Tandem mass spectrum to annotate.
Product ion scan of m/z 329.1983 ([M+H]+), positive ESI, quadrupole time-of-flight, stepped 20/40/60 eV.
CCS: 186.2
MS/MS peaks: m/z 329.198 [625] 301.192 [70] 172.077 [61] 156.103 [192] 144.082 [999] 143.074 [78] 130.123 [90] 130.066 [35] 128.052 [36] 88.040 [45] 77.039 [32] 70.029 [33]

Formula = C18H24N4O2
Smiles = n1nn(-c2ccccc2)c(C)c1CC(=O)N1CCOC(C(C)C)C1
